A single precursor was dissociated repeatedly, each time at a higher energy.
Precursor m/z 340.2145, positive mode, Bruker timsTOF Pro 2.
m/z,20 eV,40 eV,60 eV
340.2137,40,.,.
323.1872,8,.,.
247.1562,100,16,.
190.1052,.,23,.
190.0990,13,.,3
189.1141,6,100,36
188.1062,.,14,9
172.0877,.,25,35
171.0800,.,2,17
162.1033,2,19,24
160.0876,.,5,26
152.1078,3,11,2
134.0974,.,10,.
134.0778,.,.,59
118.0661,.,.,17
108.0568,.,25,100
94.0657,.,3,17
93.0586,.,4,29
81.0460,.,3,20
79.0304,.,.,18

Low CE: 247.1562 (C13H19N4O+) most intense. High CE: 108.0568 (C5H6N3+) most intense.
Adduct: [M+H]+. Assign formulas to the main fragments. 247.1562 C13H19N4O+; 190.0990 C10H12N3O+; 189.1141 C10H13N4+; 188.1062 C12H14NO+; 172.0877 C10H10N3+; 162.1033 C9H12N3+; 160.0876 C9H10N3+; 152.1078 C9H14NO+. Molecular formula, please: C19H25N5O. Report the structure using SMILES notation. CC(CNc1ccccc1)NC(=O)C1CCN(c2cnccn2)CC1.
